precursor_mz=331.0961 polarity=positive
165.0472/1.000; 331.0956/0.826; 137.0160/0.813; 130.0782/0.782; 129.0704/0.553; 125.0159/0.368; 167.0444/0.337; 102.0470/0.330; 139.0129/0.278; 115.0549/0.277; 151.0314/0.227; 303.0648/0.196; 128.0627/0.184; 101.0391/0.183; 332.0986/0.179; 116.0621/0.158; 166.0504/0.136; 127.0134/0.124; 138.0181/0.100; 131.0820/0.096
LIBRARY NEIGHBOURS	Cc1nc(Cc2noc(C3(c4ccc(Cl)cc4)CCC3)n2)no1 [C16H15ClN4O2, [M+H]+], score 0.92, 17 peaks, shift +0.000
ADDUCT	[M+H]+
NEUTRAL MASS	330.0884
FORMULA	C16H15ClN4O2
DIAGNOSTIC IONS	125.0159 = chlorobenzyl
SMILES	Cc1nc(Cc2noc(C3(c4cccc(Cl)c4)CCC3)n2)no1
INSTRUMENT	Bruker timsTOF Pro 2
COLLISION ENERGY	20/40/60 eV combined
CCS	172.4
